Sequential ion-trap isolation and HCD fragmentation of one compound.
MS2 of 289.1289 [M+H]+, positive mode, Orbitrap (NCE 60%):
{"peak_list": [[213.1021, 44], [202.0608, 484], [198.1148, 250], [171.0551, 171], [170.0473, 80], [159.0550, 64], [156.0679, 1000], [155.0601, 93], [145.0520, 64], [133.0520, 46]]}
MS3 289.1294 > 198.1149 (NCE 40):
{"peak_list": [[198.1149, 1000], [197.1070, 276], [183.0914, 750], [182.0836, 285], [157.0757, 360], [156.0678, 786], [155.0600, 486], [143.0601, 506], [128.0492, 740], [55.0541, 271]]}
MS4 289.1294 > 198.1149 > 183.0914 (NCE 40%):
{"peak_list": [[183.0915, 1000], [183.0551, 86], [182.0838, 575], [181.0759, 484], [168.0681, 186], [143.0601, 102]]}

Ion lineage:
C14H17N4O3+ -(CH3N2O3)-> C13H14N2+ -(CH3)-> C12H11N2+
- Which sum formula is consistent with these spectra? C14H16N4O3
- Proposed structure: CC(C)(CNc1ccnc2c([N+](=O)[O-])cccc12)C(N)=O
